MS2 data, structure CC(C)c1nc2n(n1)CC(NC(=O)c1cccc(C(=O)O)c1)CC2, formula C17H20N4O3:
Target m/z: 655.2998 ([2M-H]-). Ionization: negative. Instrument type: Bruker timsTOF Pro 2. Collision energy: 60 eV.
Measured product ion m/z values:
# S (>30%)
283.1568 [C16H19N4O-]	327.1478 [C17H19N4O3-]
# M (5-30%)
120.0456 [C7H6NO-]	162.1036 [C9H12N3-]
# W (<5%)
124.0879 [C6H10N3-]	160.0772 [C10H10NO-]	186.0914 [C12H12NO-]	255.1506
CCS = 260.5
